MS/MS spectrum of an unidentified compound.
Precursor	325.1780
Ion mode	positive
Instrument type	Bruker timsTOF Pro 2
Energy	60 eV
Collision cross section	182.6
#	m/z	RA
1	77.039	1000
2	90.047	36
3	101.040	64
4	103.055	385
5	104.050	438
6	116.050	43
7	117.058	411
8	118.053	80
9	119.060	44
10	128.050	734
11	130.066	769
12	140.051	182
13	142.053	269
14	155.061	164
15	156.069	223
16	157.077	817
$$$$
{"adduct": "[M+H]+", "formula": "C17H20N6O", "smiles": "COC1CN(Cc2cnn(-c3ccccc3)c2)CC1c1c[nH]nn1"}
